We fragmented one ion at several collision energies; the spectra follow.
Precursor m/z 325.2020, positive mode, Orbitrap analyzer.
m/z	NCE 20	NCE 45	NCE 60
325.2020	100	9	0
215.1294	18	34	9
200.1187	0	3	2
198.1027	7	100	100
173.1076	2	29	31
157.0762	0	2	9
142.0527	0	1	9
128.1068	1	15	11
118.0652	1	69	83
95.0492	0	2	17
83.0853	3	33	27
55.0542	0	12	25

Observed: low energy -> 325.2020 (C19H25N4O+) base peak; high energy -> 198.1027 (C12H12N3+) base peak.
Q: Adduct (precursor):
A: [M+H]+
Q: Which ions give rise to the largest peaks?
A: 215.1294 C12H15N4+, 198.1027 C12H12N3+, 173.1076 C11H13N2+, 128.1068 C7H14NO+, 95.0492 C6H7O+, 83.0853 C6H11+, 55.0542 C4H7+
Q: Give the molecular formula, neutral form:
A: C19H24N4O
Q: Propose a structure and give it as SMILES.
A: O=C(NN=Cc1c(C)nn(-c2ccccc2)c1C)C1CCCCC1
